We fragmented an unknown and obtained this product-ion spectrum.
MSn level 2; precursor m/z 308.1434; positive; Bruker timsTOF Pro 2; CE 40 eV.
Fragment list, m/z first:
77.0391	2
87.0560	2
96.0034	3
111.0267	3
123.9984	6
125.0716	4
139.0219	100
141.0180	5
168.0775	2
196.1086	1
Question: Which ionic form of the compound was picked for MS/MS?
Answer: [M+H]+
Question: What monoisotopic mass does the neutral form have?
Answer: 307.1354
Question: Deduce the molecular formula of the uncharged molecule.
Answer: C15H21N3O2S
Question: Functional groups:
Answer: amide; urea; piperidine; thiophene
Question: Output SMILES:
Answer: CCc1ccc(C(=O)N2CCC(N3CCNC3=O)CC2)s1
